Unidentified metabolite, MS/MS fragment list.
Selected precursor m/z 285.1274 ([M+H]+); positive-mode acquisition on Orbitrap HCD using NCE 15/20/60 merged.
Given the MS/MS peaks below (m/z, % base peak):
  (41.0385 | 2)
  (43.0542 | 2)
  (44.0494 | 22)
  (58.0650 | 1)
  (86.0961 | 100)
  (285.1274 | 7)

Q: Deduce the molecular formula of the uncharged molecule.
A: C13H20N2O3S
Q: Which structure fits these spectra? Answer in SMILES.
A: CCCNC(C)C(=O)Nc1c(C)csc1C(=O)OC
Q: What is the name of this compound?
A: Articaine
